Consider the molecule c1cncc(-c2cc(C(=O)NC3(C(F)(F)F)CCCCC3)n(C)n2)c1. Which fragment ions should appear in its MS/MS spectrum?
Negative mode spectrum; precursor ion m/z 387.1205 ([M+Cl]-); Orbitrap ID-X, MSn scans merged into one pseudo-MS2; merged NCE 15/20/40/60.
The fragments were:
54.0346 456
59.0134 230
68.9955 227 CF3-
71.0135 115
103.0302 131
113.0245 36
119.0350 57
143.0350 33
158.0721 265 C9H8N3-
161.0453 101 C7H6F3N-
179.0560 90
341.1097 535
351.1444 999
